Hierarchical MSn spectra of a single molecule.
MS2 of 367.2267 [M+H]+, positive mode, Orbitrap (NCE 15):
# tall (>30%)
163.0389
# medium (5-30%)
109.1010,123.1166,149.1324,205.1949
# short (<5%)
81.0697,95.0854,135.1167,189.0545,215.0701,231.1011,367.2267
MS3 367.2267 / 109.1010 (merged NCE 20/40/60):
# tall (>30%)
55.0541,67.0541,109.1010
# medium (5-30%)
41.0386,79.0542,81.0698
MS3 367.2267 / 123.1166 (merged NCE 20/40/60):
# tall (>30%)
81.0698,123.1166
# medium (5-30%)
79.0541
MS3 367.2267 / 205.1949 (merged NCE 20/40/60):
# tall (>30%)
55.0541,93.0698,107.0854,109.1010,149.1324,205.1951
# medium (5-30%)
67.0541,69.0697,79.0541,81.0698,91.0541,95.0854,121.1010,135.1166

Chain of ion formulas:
C24H31O3+, minus C16H18O3 gives C8H13+
C24H31O3+, minus C15H16O3 gives C9H15+
C24H31O3+, minus C9H6O3 gives C15H25+
- Molecular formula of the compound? C24H30O3
- Which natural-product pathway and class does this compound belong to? Shikimates and Phenylpropanoids; Coumarins
- Write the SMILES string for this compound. CC(C)=CCCC(C)=CCCC(C)=CCOc1ccc2ccc(=O)oc2c1
- What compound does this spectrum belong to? Umbelliprenin
- Source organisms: Ferula loscosii, Ferula communis, among others
